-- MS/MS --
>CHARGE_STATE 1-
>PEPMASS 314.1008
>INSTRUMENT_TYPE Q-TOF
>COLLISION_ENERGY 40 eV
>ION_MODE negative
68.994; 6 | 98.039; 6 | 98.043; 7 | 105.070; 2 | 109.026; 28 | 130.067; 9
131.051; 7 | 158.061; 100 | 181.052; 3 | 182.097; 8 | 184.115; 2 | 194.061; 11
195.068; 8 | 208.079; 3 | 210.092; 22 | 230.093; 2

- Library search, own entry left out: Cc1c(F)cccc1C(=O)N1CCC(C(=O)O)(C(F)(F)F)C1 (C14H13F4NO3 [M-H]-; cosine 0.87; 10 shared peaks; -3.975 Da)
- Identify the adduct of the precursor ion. [M-H]-
- Formula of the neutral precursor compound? C15H16F3NO3
- Name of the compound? 1-(2-ethylbenzoyl)-3-(trifluoromethyl)pyrrolidine-3-carboxylic acid
- Assigned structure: CCc1ccccc1C(=O)N1CCC(C(=O)O)(C(F)(F)F)C1
